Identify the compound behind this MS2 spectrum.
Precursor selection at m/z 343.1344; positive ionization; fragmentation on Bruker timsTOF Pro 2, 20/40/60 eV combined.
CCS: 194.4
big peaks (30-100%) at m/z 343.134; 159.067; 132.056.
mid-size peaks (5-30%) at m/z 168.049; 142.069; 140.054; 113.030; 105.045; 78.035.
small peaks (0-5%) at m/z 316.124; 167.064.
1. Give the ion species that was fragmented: [M+H]+
2. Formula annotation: C16H18N6OS
3. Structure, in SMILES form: CCCc1nc(C)c(C(=O)NCc2ccc(-n3cncn3)nc2)s1
